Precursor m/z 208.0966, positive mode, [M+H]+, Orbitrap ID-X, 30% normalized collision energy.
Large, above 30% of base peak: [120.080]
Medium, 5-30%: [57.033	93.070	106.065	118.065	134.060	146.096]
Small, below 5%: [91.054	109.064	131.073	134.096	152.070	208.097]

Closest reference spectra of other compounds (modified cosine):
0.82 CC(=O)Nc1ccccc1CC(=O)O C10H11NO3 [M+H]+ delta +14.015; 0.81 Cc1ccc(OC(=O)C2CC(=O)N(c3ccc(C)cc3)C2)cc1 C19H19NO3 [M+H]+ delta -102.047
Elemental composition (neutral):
C11H13NO3
Parent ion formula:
C11H14NO3+
Determine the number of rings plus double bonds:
6
Which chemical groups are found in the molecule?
alcohol; carbamate; benzene ring
Which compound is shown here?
Toloxatone
Compound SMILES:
C1C(CO)OC(=O)N1c1cccc(C)c1
